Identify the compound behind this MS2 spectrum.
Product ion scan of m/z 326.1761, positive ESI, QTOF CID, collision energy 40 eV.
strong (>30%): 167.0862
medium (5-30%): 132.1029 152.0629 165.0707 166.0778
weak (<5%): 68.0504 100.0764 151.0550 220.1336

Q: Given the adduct [M+H]+, what is the neutral mass? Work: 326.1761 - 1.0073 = 325.1688 Da.
Considering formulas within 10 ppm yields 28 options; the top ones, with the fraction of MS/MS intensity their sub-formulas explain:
C20H23NO3 +3.2 ppm, 100%
C11H28N5O2PS -4.0 ppm, 91%
C18H20FN5 -4.5 ppm, 92%
For C20H23NO3, m/z 132.1029 corresponds to C6H14NO2+; C18H20FN5 offers no such fragment.
best_formula=C20H23NO3 ppm_error=+3.2 rdbe=10
Fragment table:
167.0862 C13H11+, loss of C7H13NO3
166.0778 C13H10+, loss of C7H14NO3
165.0707 C13H9+, loss of C7H15NO3
132.1029 C6H14NO2+, loss of C14H10O
100.0764 C5H10NO+, loss of C15H14O2
Our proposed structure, COC1CN(C(=O)C(c2ccccc2)c2ccccc2)CC1OC, matches the formula C20H23NO3.
